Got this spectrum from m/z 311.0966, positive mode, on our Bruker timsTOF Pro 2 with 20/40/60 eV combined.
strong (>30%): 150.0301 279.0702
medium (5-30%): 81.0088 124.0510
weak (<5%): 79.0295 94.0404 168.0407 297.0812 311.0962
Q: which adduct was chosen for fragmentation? [M+H]+. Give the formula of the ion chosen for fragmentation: C10H14F3N4O4+. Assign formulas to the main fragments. 279.0702 C9H10F3N4O3+, 150.0301 C6H4N3O2+, 124.0510 C5H6N3O+, 81.0088 C3HN2O+. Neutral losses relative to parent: CH4O (methanol) to 279.0702. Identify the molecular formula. C10H13F3N4O4. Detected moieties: ester; alcohol; methoxy; urea; pyrazole; trifluoromethyl. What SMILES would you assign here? COC(=O)c1cc(NC(=O)NCC(O)C(F)(F)F)n(C)n1. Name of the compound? methyl 1-methyl-5-{[(3,3,3-trifluoro-2-hydroxypropyl)carbamoyl]amino}-1H-pyrazole-3-carboxylate.
